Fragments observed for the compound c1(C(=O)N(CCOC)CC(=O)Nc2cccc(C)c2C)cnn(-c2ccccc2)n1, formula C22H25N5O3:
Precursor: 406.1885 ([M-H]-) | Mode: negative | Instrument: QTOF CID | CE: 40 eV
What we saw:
{"mz": [82.029, 92.051, 117.046, 120.082, 132.066, 134.037, 144.057, 166.065, 175.087, 200.071, 202.075, 203.118, 207.113, 227.094, 235.145, 259.121], "intensity": [3, 100, 60, 7, 9, 14, 38, 3, 8, 26, 12, 11, 12, 20, 24, 32]}
